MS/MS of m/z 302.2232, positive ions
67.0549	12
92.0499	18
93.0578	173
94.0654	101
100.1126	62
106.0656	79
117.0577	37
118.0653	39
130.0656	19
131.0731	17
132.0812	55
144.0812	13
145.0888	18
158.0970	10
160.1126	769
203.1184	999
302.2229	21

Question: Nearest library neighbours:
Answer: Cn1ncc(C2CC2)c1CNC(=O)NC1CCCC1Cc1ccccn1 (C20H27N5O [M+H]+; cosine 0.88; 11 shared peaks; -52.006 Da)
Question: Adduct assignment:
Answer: [M+H]+
Question: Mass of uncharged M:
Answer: 301.2154
Question: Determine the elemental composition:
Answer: C18H27N3O
Question: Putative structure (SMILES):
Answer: CN(CC1CCC1)C(=O)NC(c1ccccn1)C1CCCC1
Question: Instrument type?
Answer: Bruker timsTOF Pro 2
Question: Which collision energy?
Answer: 20/40/60 eV combined
Question: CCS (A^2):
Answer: 176.4
